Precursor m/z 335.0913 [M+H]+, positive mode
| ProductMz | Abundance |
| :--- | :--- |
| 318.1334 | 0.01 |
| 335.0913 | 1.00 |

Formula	C16H10F4N4
Instrument	Orbitrap ID-X
Collision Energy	NCE 20
